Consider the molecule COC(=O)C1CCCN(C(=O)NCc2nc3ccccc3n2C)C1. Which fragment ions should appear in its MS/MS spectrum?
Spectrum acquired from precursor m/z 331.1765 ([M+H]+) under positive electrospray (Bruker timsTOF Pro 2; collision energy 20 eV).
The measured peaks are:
144.1025 ... 24
145.0766 ... 3
188.0826 ... 100
331.1769 ... 6
